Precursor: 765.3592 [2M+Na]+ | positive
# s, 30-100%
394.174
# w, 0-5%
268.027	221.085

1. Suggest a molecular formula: C20H25N3O4
2. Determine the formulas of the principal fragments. 394.174 C20H25N3NaO4+
3. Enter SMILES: CCOc1ccc(OCC)c(NC(=O)c2ccc(N3CCOCC3)nc2)c1
4. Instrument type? Bruker timsTOF Pro 2
5. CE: 60 eV
6. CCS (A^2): 291.0
